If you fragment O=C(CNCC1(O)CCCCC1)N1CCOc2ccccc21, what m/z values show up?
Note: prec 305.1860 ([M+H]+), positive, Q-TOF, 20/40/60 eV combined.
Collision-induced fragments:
# mass  intensity
67.055  7
77.039  6
81.057  2
91.055  6
93.070  12
95.086  45
109.089  2
124.113  86
136.076  33
142.124  5
148.076  6
193.098  16
287.176  100
305.186  19
